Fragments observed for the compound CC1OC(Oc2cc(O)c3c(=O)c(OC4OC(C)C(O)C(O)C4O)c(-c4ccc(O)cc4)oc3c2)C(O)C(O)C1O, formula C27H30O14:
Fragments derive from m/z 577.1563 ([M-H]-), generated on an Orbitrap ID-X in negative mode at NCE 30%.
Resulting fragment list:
pic 285.0388 / 100.0 C15H9O6-; pic 431.0959 / 51.4 C21H19O10-; pic 430.0882 / 20.3 C21H18O10-; pic 283.0234 / 7.3 C15H7O6-; pic 577.1535 / 2.3 C27H29O14-
